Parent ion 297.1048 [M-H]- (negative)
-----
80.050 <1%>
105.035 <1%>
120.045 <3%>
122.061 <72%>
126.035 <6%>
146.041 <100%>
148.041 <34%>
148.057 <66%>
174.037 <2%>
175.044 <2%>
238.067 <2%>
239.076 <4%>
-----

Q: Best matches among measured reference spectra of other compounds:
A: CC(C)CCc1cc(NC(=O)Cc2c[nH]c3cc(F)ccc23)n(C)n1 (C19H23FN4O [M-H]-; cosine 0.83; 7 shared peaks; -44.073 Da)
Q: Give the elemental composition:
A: C17H15FN2O2
Q: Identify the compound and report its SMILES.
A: O=C(Cc1c[nH]c2cc(F)ccc12)Nc1ccc(C)c(O)c1
Q: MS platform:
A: Bruker timsTOF Pro 2
Q: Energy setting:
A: 40 eV
Q: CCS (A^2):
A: 172.2
